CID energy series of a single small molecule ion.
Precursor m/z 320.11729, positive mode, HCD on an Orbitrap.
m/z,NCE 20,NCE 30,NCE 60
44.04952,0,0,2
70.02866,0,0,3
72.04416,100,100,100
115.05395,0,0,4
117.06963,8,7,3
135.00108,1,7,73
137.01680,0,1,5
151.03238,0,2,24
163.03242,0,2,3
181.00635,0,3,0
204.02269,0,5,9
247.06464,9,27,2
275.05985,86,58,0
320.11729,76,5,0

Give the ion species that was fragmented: [M+H]+
Dominant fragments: 275.05985 C12H11N4O2S+, 247.06464 C11H11N4OS+, 135.00108 C6H3N2S+, 72.04416 C3H6NO+
Assigned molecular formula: C14H17N5O2S
Annotation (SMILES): CN(C)C(=O)N1CCN(C(=O)c2ncnc3ccsc23)CC1
